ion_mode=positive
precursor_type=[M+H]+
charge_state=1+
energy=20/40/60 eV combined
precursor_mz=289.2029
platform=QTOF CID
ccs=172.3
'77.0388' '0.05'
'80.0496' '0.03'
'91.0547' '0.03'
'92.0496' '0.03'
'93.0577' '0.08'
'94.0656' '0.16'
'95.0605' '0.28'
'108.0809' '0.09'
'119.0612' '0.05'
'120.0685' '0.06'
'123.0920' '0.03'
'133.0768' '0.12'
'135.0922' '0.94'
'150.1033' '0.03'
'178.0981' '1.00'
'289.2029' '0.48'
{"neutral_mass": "288.1950", "formula": "C16H24N4O", "groups": "urea; pyrrolidine; pyrazole", "smiles": "Cn1cc(C2CCN(C(=O)NCC3(C4CC4)CC3)C2)cn1"}
